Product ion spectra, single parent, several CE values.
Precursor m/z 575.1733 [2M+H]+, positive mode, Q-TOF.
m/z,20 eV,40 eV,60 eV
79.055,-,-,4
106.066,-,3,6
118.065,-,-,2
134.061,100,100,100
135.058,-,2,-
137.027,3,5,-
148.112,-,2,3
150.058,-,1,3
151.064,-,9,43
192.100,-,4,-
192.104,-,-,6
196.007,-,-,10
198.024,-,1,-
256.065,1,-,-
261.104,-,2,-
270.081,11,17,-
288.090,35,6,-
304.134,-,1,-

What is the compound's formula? C12H17NO5S. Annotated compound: 4-(2-methoxypropanesulfonamido)-3-methylbenzoic acid. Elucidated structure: O=S(=O)(CC(C)OC)Nc1ccc(C(=O)O)cc1C.
